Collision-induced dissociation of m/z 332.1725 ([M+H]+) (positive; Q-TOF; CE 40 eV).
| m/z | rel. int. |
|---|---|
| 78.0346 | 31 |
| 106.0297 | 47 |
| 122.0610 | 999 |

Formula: C16H21N5O3
Groups: amide, methoxy, tertiary amine, pyridine, pyrrolidine
Smiles: COc1ccc(CN2CCC(NC(C)=O)(c3nc(C)no3)C2)nc1
Name: N-{1-[(5-methoxypyridin-2-yl)methyl]-3-(3-methyl-1,2,4-oxadiazol-5-yl)pyrrolidin-3-yl}acetamide
